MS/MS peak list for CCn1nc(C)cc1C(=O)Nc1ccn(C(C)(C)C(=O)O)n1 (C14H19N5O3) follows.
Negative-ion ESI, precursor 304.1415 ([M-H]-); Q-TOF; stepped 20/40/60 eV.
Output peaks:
• (152.0828, 100) (C7H10N3O-)
• (304.1409, 35) (C14H18N5O3-)
• (218.1044, 17) (C10H12N5O-)
• (108.0197, 12) (C4H2N3O-)
• (81.0451, 4) (C4H5N2-)
Ion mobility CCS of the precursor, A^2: 196.8
